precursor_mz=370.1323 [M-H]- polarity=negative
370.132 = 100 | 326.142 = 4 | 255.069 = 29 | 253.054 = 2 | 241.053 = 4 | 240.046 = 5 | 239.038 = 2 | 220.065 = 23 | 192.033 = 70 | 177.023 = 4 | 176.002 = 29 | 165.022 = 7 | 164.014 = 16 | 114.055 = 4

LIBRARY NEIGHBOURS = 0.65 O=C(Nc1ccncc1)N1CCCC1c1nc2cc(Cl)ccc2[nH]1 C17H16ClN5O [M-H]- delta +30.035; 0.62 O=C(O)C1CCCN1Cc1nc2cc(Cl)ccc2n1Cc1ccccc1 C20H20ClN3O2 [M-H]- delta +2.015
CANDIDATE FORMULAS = C20H22ClN3O2 (-1.3 ppm), C13H18F5N5O2 (+4.1 ppm), C8H21F4N7O3S (+8.9 ppm); 77 CHNOPSFCl formulas within 10 ppm
FORMULA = C20H22ClN3O2
SMILES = CC(C)N(CC(=O)O)Cc1nc2cc(Cl)ccc2n1Cc1ccccc1
INSTRUMENT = Bruker timsTOF Pro 2
COLLISION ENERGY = stepped 20/40/60 eV
CCS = 203.1
